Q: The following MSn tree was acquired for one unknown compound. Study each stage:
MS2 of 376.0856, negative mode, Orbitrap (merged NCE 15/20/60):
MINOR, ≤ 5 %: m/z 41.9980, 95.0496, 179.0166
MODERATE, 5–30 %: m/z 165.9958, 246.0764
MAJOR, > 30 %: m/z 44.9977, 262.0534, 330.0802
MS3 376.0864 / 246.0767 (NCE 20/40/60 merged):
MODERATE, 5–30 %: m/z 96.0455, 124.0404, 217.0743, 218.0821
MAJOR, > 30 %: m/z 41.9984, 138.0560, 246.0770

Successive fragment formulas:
C18H18NO6S-, minus C5H6O2S gives C13H12NO4-
- Ion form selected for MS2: [M+HCOO]-
- What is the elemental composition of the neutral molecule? C17H17NO4S
- SMILES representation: Cc1cc(C(=O)NCC(O)(c2ccsc2)c2ccco2)c(C)o1
